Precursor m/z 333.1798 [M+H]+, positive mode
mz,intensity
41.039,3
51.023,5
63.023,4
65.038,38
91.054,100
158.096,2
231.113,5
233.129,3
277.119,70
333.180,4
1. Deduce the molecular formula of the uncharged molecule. C18H24N2O4
2. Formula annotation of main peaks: 277.119 C14H17N2O4+; 231.113 C13H15N2O2+; 91.054 C7H7+; 65.038 C5H5+; 51.023 C4H3+
3. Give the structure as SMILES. CC(C)(C)OC(=O)N1CC2CC1C(C(=O)O)N2Cc1ccccc1
4. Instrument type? Orbitrap ID-X, MSn scans merged into one pseudo-MS2
5. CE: NCE 20/30/40/60 merged
